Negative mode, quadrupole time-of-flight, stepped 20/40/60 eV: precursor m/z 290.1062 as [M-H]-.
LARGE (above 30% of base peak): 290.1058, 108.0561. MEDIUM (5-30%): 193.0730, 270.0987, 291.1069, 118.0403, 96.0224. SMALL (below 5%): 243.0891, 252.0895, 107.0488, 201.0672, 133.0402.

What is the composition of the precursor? C13H13FN5O2-
List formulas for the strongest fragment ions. 270.0987 C13H12N5O2-; 243.0891 C12H11N4O2-; 193.0730 C8H9N4O2-; 118.0403 C6H4N3-; 108.0561 C5H6N3-
Molecular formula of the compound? C13H14FN5O2
Assigned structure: O=C(NCC1CCC(c2ncn[nH]2)O1)c1ncccc1F
Q: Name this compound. 3-fluoro-N-{[(2R,5S)-5-(1H-1,2,4-triazol-5-yl)oxolan-2-yl]methyl}pyridine-2-carboxamide
